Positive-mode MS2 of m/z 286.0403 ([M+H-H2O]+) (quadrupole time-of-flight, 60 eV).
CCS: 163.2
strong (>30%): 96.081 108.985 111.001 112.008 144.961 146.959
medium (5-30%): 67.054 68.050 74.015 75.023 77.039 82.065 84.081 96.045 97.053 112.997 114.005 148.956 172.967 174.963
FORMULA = C13H15Cl2NO3
SMILES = O=C(COc1ccc(Cl)cc1Cl)NCC1(CO)CC1
